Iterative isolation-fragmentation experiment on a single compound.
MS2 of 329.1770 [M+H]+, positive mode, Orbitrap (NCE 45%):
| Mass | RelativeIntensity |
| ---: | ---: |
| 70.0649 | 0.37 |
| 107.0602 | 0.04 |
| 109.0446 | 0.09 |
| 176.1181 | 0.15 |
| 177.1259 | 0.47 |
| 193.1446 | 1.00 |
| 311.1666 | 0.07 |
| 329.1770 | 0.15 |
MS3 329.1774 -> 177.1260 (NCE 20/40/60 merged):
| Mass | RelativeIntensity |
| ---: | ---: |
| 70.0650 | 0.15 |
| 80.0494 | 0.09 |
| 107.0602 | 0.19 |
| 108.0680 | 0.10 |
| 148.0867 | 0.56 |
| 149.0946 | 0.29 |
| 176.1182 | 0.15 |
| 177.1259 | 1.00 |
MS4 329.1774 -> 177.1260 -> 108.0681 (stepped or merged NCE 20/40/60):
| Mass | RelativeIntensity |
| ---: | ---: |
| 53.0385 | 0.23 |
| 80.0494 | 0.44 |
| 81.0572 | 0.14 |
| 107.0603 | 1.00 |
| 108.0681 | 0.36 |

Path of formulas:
C18H22FN4O+ -(C8H7FNO)-> C10H15N3+ -(C4H7N)-> C6H8N2+
Molecular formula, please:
C18H21FN4O
Compound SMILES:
Cc1cc(N2CCCC2)nc(CNC(=O)Cc2ccc(F)cc2)n1
